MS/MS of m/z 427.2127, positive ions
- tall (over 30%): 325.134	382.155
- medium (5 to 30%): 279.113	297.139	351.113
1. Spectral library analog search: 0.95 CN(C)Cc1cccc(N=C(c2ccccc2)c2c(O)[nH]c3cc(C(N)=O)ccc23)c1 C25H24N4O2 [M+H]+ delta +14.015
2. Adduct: [M+H]+
3. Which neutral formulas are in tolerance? C18H36ClFN4S2 (+0.1 ppm), C22H31FO7 (+0.1 ppm), C26H26N4O2 (-0.4 ppm), C23H30ClF3N2 (+1.1 ppm), C13H30F4N6O3S (+4.2 ppm); 60 CHNOPSFCl formulas within 5 ppm
4. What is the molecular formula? C26H26N4O2
5. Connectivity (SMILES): CNC(=O)c1ccc2c(C(=Nc3cccc(CN(C)C)c3)c3ccccc3)c(O)[nH]c2c1
6. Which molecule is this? MEK inhibitor
7. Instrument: Orbitrap ID-X
8. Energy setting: NCE 30%
